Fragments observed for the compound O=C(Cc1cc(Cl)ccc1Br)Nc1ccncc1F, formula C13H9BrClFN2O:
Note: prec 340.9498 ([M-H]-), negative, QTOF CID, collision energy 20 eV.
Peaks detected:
strong (>30%): 78.9179 202.9255
medium (5-30%): 228.9020
